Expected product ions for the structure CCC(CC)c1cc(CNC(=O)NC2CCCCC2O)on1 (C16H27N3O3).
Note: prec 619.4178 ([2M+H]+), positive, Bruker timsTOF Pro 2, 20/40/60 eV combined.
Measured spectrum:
81.070 31, 98.096 329, 99.055 39, 116.107 446, 169.134 182,
292.202 56, 310.213 999
